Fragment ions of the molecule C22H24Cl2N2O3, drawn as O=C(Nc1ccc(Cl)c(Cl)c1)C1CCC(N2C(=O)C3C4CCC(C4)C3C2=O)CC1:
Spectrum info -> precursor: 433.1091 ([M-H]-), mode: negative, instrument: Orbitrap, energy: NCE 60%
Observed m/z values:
159.971: 37%; 164.070: 100%; 268.028: 39%
